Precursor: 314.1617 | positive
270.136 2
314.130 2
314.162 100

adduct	[M+H]+
candidate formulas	C10H25Cl2N7 (-1.4 ppm), C16H19N5O2 (+1.8 ppm), C13H20FN5O3 (-1.9 ppm), C15H24ClN3O2 (-4.1 ppm), C11H20ClN9 (+4.5 ppm); 13 CHNOPSFCl formulas within 5 ppm
formula	C16H19N5O2
smiles	Cc1nc(N2CCOCC2)nc(C)c1NC(=O)c1ccncc1
instrument	Orbitrap ID-X
collision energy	NCE 20%
